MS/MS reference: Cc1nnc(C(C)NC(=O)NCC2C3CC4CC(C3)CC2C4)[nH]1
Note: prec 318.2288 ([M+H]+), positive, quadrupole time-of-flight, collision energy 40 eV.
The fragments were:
n            peak_mz      Height       Annotation
===================================================
1            84.0562      7            C3H6N3+
2            110.0716     100          C5H8N3+
3            127.0982     9            C5H11N4+
4            149.1327     7            C11H17+
CCS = 186.8
